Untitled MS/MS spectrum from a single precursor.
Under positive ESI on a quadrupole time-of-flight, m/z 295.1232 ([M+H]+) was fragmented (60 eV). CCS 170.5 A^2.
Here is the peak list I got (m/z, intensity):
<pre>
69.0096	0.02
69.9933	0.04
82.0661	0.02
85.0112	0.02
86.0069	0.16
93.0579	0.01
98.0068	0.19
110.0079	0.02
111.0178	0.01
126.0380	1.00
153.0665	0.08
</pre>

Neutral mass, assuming [M+H]+: 295.1232 - 1.0073 = 294.1159 Da.
Note: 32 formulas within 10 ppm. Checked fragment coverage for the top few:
C10H19FN4O3S -0.9 ppm, 100%
C11H23N2O3PS -2.6 ppm, 100%
C13H18N4O2S +3.0 ppm, 100%
C8H19ClN8S +5.9 ppm, 95%
Equal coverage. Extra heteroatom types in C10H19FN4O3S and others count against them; C13H18N4O2S stands (+3.0 ppm, RDBE 7).
Product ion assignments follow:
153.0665 C7H9N2O2+, loss of C6H10N2S
126.0380 C6H8NS+, loss of C7H11N3O2
86.0069 C3H4NS+, loss of C10H15N3O2
Substructures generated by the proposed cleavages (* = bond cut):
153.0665 *C(=O)Nc1cc(C(C)C)on1
126.0380 *C(C)(C)c1nccs1
86.0069 *c1nccs1
Answer: C13H18N4O2S, CC(C)c1cc(NC(=O)NC(C)(C)c2nccs2)no1
